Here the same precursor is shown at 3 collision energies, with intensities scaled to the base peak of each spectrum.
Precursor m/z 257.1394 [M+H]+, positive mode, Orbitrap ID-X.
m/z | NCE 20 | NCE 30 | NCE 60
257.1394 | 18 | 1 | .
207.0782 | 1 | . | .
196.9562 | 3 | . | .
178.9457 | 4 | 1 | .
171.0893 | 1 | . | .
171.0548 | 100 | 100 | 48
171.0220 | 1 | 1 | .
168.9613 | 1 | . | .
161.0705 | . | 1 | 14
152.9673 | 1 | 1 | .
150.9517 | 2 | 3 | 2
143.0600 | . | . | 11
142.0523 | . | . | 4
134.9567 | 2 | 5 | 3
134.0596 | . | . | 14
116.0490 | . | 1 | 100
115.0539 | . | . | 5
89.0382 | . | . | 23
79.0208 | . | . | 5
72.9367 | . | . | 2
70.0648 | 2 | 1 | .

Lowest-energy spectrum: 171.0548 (C10H7N2O+) on top. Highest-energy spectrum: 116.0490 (C8H6N+) on top.
1. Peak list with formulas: 171.0548 C10H7N2O+, 161.0705 C9H9N2O+, 143.0600 C9H7N2+, 134.0596 C8H8NO+, 116.0490 C8H6N+, 89.0382 C7H5+
2. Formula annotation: C14H16N4O
3. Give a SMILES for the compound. NC1CCN(C(=O)c2ccc(-c3cn[nH]c3)cc2)C1
